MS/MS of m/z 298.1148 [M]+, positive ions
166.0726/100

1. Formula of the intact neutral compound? C11H16N5O5+
2. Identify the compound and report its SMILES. Cn1c[n+](C2OC(CO)C(O)C2O)c2[nH]c(N)nc(=O)c21
3. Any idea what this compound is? 2-amino-9-[(2R,3R,4S,5R)-3,4-dihydroxy-5-(hydroxymethyl)oxolan-2-yl]-7-methyl-6-oxo-1H-purin-7-ium-1-ide
4. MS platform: Orbitrap ID-X
5. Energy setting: NCE 15%
